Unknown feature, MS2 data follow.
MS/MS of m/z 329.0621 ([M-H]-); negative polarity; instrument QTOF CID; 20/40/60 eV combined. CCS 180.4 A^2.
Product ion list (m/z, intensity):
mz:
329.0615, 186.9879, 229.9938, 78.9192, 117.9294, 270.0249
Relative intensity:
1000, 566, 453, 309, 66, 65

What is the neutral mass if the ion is [M-H]-? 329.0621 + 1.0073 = 330.0694 Da.
Elemental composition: C12H19BrN4O2, +0.7 ppm, RDBE 5.
Fragment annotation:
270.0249 C10H13BrN3O-, loss of C2H5NO
229.9938 C7H9BrN3O-, loss of C5H9NO
186.9879 C6H8BrN2-, loss of C6H10N2O2
78.9192 Br-, loss of C12H18N4O2; bromide
Annotation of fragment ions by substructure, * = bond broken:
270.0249 *C(C)(C)NC(=O)c1[nH]nc(C(C)C)c1Br
229.9938 *NC(=O)c1[nH]nc(C(C)C)c1Br
186.9879 *c1[nH]nc(C(C)C)c1Br
Pretty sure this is CC(C)c1n[nH]c(C(=O)NC(C)(C)CC(N)=O)c1Br - formula checks out as C12H19BrN4O2.
